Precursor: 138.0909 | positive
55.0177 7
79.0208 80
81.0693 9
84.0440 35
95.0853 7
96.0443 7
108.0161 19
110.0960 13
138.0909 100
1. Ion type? [M+H-H2O]+
2. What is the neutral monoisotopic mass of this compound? 155.0946
3. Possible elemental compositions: C8H13NO2 (-2.8 ppm)
4. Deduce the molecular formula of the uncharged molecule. C8H13NO2
5. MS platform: Orbitrap ID-X
6. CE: 20% (normalized)
